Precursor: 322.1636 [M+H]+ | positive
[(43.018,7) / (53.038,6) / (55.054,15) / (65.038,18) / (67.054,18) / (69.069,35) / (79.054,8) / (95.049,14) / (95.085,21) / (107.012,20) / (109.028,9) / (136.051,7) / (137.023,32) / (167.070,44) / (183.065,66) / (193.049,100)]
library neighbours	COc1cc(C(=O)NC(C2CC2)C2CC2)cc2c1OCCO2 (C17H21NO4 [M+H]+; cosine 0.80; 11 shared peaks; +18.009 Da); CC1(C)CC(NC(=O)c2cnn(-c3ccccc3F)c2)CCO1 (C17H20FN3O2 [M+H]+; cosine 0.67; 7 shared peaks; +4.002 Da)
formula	C17H23NO5
fragments	193.049 C10H9O4+; 167.070 C9H11O3+; 137.023 C7H5O3+; 95.085 C7H11+; 69.069 C5H9+
rdbe	7
smiles	COc1cc(C(=O)NC2CCOC(C)(C)C2)cc2c1OCCO2
instrument	Orbitrap ID-X
collision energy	NCE 60
